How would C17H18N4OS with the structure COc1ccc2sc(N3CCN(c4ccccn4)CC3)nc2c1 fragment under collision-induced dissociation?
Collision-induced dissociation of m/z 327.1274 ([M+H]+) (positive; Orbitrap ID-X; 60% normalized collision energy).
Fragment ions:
78.0337 (62) [C5H4N+] 96.0443 (193) 121.0760 (1000) [C7H9N2+] 132.0682 (60) [C8H8N2+] 147.0916 (376) [C9H11N2+] 180.0479 (80) 192.0354 (255) [C9H8N2OS+] 207.0589 (312) [C10H11N2OS+]
